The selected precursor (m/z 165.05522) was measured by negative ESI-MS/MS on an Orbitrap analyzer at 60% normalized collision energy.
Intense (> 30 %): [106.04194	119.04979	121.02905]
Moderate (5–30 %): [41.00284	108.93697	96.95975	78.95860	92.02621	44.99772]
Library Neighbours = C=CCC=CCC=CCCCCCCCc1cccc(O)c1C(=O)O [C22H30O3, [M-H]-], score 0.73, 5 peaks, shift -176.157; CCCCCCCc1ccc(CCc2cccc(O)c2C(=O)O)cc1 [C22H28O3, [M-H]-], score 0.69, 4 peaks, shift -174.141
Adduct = [M-H]-
Formula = C9H10O3
Class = Phenylpropanoic acids
Smiles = O=C(O)CCc1cccc(O)c1
